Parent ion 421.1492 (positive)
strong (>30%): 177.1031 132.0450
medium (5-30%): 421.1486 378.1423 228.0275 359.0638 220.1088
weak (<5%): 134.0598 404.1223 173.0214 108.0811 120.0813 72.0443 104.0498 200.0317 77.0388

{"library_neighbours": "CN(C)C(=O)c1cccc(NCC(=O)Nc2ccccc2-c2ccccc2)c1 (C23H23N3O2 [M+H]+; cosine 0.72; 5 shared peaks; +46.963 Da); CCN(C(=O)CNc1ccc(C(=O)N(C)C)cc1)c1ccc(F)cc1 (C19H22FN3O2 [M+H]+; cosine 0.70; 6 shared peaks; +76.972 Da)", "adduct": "[M+H]+", "candidate_formulas": "C20H19F3N4O3 (+2.4 ppm), C17H23ClF6N2O (+3.8 ppm), C12H29N4O8PS (-5.8 ppm), C10H22F6N6O3S (+9.7 ppm); 198 CHNOPSFCl formulas within 10 ppm", "formula": "C20H19F3N4O3", "name": "N-({3-[(dimethylcarbamoyl)amino]phenyl}methyl)-4-(trifluoromethoxy)-1H-indole-2-carboxamide", "smiles": "CN(C)C(=O)Nc1cccc(CNC(=O)c2cc3c(OC(F)(F)F)cccc3[nH]2)c1", "instrument": "Bruker timsTOF Pro 2", "collision_energy": "stepped 20/40/60 eV", "ccs": "202.3"}
